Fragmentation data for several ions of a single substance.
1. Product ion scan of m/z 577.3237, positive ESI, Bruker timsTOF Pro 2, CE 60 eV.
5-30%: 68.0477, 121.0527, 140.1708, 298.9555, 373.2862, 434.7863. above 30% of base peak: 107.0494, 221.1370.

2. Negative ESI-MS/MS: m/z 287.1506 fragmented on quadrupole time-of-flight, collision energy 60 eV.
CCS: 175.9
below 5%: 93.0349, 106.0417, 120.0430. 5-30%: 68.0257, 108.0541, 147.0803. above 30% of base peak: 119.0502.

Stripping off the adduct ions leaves 288.1582 from 577.3237 as [2M+H]+; 288.1579 from 287.1506 as [M-H]-.
From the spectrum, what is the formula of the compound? C15H20N4O2
Which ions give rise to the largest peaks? from the [2M+H]+ precursor, 121.0527 C5H5N4+; 107.0494 C7H7O+; 68.0477 C4H6N+
Predicted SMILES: CC(CCc1ccc(O)cc1)NC(=O)CCn1ccnn1
